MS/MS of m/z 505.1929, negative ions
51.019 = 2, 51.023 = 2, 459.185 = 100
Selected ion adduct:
[M+HCOO]-
What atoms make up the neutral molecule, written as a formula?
C21H32O11
Which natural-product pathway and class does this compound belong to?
Shikimates and Phenylpropanoids / Phenylethanoids (C6-C2) / Phenylethanoids
Translate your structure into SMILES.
CC(CCc1ccc(O)cc1)OC1OC(COC2OCC(O)(CO)C2O)C(O)C(O)C1O
Most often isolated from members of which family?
Betulaceae
Instrument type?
Orbitrap ID-X
Energy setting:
NCE 15
